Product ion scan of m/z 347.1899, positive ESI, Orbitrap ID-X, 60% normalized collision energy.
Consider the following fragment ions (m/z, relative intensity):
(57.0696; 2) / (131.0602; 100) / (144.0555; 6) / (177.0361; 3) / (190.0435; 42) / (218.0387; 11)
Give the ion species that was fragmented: [M+H]+. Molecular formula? C18H26N4OS. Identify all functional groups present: amide; aniline nitrogen; thioether; benzene ring; pyrimidine. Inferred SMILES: CCCCNc1nc(SCC(=O)NC(C)CC)nc2ccccc12.
